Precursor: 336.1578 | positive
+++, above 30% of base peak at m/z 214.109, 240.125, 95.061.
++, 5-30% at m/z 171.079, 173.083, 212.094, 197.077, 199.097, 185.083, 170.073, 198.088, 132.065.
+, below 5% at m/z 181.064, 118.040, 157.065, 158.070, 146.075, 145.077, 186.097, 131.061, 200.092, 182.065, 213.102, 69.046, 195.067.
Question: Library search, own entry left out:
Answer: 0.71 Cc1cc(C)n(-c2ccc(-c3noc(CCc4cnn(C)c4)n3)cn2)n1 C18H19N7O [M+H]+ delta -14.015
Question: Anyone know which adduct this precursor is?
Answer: [M+H]+
Question: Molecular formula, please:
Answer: C17H17N7O
Question: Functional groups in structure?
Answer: pyridine, imidazole, pyrazole
Question: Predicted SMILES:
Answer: Cc1cc(C)n(-c2ccc(-c3noc(C(C)n4ccnc4)n3)cn2)n1
Question: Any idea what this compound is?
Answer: 2-(3,5-dimethyl-1H-pyrazol-1-yl)-5-{5-[1-(1H-imidazol-1-yl)ethyl]-1,2,4-oxadiazol-3-yl}pyridine
Question: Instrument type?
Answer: Bruker timsTOF Pro 2
Question: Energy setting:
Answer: 40 eV
Question: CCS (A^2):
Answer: 196.6
